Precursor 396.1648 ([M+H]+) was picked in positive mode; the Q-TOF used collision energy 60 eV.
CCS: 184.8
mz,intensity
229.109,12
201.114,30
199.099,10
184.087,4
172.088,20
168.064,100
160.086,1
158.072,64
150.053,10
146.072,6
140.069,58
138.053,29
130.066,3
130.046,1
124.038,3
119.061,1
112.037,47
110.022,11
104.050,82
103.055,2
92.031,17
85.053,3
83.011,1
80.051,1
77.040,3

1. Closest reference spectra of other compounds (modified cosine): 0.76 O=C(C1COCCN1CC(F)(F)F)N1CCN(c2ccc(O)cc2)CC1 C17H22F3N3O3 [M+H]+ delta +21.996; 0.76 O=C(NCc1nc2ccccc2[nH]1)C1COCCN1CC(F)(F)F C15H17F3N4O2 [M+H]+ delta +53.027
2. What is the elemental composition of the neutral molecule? C18H20F3N5O2
3. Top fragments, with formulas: 168.064 C6H9F3NO+; 158.072 C9H8N3+; 140.069 C5H9F3N+; 138.053 C5H7F3N+; 112.037 C3H5F3N+; 110.022 C3H3F3N+; 104.050 C4H7FNO+; 92.031 C3H4F2N+
4. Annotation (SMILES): O=C(C1COCCN1CC(F)(F)F)N1CCn2c(nnc2-c2ccccc2)C1
